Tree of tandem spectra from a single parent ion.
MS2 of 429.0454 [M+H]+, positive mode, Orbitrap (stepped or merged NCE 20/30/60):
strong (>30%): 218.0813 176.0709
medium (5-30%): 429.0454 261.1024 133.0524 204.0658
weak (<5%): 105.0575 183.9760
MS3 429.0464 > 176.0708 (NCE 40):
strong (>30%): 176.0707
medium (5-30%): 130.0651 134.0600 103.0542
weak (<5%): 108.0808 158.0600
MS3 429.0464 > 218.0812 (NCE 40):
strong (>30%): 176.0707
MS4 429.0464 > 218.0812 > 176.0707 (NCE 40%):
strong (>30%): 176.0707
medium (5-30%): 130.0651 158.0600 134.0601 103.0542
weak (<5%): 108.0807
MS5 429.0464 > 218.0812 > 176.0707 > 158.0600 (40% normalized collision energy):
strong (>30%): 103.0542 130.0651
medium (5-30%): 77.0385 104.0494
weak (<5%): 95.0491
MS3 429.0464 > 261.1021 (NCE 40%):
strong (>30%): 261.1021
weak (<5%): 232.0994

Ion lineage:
C20H18BrN2O4+ -(C10H8BrNO2)-> C10H10NO2+
C20H18BrN2O4+ -(C8H6BrNO)-> C12H12NO3+ -(C2H2O)-> C10H10NO2+ -(H2O)-> C10H8NO+
C20H18BrN2O4+ -(C3H5BrO3)-> C17H13N2O+
formula: C20H17BrN2O4
smiles: COC(=O)c1cc(OCC(=O)Nc2ccc(Br)cc2)c2cc(C)ccc2n1
